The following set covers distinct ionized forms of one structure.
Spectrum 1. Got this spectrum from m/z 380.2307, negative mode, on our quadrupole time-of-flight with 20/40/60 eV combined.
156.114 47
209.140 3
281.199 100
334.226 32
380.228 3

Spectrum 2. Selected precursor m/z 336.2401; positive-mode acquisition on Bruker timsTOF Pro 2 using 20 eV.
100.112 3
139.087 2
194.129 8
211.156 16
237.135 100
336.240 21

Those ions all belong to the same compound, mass 335.2325 from 380.2307 as [M+HCOO]-, 335.2328 from 336.2401 as [M+H]+.
1. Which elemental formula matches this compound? C17H29N5O2
2. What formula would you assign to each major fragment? from the [M+H]+ precursor, 237.135 C11H17N4O2+; 211.156 C10H19N4O+; 194.129 C10H16N3O+
3. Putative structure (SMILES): C1CC(NC(=O)NC2CCCCC2)CCN1CC(=O)NCCC#N
4. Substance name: N-(2-cyanoethyl)-2-{4-[(cyclohexylcarbamoyl)amino]piperidin-1-yl}acetamide
